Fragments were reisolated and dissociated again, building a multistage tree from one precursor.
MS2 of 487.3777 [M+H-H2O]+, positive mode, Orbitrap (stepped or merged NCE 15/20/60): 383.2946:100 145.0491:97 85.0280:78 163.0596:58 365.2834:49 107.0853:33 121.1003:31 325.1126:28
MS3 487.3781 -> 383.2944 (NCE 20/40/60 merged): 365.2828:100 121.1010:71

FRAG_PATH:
C31H51O4+ -(C5H12O2)-> C26H39O2+
Formula	C31H52O5
Smiles	COC(C)(C)C(O)C(O)CC(C)C1=C2CC(O)C3C4(C)CCC(=O)C(C)(C)C4CCC3(C)C2(C)CC1
Name	25-MethoxyalisolA
Reported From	Alisma plantago-aquatica
